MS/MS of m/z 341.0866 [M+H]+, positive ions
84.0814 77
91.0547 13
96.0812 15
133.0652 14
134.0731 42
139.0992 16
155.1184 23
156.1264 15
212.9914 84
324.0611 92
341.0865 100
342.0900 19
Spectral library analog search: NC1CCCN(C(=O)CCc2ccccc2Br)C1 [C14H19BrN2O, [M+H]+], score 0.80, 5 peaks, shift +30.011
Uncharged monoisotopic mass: 340.0786
Elemental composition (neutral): C15H21BrN2O2
What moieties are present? amide, primary amine, benzene ring, piperidine, aryl bromide
Any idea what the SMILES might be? Cc1ccc(OC(C)C(=O)N2CCCC(N)C2)c(Br)c1
MS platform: Bruker timsTOF Pro 2
Which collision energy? stepped 20/40/60 eV
CCS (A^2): 169.8
